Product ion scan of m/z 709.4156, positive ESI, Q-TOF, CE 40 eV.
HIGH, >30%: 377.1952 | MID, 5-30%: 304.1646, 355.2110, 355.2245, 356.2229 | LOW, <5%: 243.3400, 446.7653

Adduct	[2M+H]+
Formula	C20H26N4O2
Fragments	355.2110 C20H27N4O2+
